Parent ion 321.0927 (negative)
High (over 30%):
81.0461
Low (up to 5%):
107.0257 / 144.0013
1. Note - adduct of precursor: [M-H]-
2. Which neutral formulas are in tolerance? C15H16ClFN4O (+1.0 ppm), C8H21ClFN4O4P (+8.3 ppm), C11H20FN4O2PS (-9.0 ppm), C15H21ClF2OS (+9.3 ppm); 71 CHNOPSFCl formulas within 10 ppm
3. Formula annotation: C15H16ClFN4O
4. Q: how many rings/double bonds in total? 9
5. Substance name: N-[1-(3-chloro-4-fluorophenyl)pyrrolidin-3-yl]-2-(1H-pyrazol-5-yl)acetamide
6. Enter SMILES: O=C(Cc1ccn[nH]1)NC1CCN(c2ccc(F)c(Cl)c2)C1
7. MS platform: Bruker timsTOF Pro 2
8. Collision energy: 40 eV
9. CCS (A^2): 178.2
